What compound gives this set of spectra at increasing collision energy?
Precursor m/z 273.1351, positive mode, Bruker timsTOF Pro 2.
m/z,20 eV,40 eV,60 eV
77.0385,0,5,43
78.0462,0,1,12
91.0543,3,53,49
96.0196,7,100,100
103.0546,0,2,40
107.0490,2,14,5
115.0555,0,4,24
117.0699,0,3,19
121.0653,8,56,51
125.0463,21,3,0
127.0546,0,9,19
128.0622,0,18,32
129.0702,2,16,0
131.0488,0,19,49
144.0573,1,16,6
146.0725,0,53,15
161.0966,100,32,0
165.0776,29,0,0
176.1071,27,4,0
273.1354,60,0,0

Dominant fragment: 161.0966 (C11H13O+) at low energy, 96.0196 (C3H2N3O+) at high energy.
What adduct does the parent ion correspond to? [M+H]+
Assign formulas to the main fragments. 176.1071 C11H14NO+, 165.0776 C7H9N4O+, 161.0966 C11H13O+, 131.0488 C9H7O+, 129.0702 C10H9+, 128.0622 C10H8+, 127.0546 C10H7+, 125.0463 C4H5N4O+
Determine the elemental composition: C14H16N4O2
Structure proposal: COc1ccc(C2CCN(C(=O)c3cn[nH]n3)C2)cc1
